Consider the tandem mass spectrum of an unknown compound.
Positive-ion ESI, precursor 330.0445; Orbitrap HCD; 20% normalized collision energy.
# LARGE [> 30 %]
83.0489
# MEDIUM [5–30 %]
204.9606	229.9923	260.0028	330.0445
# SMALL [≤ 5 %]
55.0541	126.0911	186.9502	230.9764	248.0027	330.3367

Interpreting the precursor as [M+H]+ gives M = 330.0445 - 1.0073, i.e. 329.0372 Da.
Elemental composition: C12H16BrN3O3, -0.9 ppm, RDBE 6.
Explaining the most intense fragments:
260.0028 C8H11BrN3O2+, loss of C4H6O
229.9923 C7H9BrN3O+, loss of C5H8O2
186.9502 C5H4BrN2O+, loss of C7H13NO2
83.0489 C5H7O+, loss of C7H10BrN3O2
Output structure Cn1cc(Br)c(C(=O)N2CCOC3(CCOC3)C2)n1, formula C12H16BrN3O3.
